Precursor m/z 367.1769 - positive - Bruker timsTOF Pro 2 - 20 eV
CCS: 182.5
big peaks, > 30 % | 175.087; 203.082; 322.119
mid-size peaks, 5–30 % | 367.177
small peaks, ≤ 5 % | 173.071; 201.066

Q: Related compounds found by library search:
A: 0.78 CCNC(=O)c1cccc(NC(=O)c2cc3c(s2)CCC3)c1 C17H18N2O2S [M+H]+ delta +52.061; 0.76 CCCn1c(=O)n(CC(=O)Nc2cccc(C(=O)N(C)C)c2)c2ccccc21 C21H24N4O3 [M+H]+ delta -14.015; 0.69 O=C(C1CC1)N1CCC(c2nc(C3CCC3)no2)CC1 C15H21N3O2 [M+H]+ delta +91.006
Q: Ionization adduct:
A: [M+H]+
Q: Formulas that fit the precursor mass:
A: C19H30Cl2F2 (+1.0 ppm), C20H22N4O3 (+1.2 ppm), C14H24F2N4O5 (-5.1 ppm); 67 CHNOPSFCl formulas within 10 ppm
Q: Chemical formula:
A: C20H22N4O3
Q: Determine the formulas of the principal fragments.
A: 322.119 C18H16N3O3+; 203.082 C11H11N2O2+; 175.087 C10H11N2O+
Q: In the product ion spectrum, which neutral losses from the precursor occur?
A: C2H7N (dimethylamine or ethylamine) to 322.119
Q: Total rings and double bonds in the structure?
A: 12
Q: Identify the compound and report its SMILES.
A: c12ccccc1n(CC(=O)Nc1cccc(C(=O)NCC)c1)c(=O)n2CC
Q: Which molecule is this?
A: N-ethyl-3-[2-(3-ethyl-2-oxo-2,3-dihydro-1H-1,3-benzodiazol-1-yl)acetamido]benzamide
